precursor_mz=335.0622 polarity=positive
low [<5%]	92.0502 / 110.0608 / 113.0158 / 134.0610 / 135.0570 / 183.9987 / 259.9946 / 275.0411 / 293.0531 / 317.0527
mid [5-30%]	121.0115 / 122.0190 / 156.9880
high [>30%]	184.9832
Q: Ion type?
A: [M+H]+
Q: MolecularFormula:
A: C16H15ClN2O2S
Q: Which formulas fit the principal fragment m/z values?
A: 184.9832 C8H6ClOS+, 156.9880 C7H6ClS+, 121.0115 C7H5S+
Q: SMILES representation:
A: CSc1ccc(Cl)c(C(=O)Nc2cccc(NC(C)=O)c2)c1
Q: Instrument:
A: Bruker timsTOF Pro 2
Q: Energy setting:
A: 40 eV
Q: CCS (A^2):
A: 187.3
